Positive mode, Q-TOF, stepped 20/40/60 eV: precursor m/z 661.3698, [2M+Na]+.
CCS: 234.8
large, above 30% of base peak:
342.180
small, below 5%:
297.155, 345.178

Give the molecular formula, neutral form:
C17H25N3O3
Molecular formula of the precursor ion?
C34H50N6NaO6+
